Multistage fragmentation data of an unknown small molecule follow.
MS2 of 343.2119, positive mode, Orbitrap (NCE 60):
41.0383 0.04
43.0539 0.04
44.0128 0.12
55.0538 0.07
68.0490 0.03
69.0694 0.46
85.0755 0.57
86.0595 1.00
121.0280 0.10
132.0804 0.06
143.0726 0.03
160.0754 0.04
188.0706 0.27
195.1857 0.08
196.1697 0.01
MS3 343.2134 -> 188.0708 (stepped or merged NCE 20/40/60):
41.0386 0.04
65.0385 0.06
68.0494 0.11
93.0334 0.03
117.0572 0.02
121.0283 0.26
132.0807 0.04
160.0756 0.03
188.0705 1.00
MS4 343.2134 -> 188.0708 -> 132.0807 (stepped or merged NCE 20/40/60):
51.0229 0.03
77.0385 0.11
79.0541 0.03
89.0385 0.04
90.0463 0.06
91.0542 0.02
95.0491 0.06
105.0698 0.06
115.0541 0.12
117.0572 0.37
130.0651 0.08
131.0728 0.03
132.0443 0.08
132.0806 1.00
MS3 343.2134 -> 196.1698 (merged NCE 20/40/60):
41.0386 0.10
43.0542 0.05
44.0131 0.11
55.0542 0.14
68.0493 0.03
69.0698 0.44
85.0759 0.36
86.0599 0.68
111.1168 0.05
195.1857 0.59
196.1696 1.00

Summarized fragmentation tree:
C19H27N4O2+ -(C7H5N3O)-> C12H22NO+
- How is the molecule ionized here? [M+H]+
- Anyone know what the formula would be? C19H26N4O2
- Write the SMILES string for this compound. CC1CCCC(NC(=O)CCCn2nnc3ccccc3c2=O)C1C
